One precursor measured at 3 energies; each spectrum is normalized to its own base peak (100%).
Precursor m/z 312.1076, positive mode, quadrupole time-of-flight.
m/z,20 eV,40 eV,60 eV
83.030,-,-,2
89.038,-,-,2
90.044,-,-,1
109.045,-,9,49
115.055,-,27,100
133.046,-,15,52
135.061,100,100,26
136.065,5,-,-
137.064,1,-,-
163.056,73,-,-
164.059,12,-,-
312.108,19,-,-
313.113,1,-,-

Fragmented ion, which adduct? [M+H]+. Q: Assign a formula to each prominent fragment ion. 163.056 C10H8FO+, 135.061 C9H8F+, 133.046 C9H6F+, 109.045 C7H6F+. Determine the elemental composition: C15H18FNO3S. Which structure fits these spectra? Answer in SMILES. CC1C(NC(=O)C2(c3cccc(F)c3)CC2)CCS1(=O)=O.
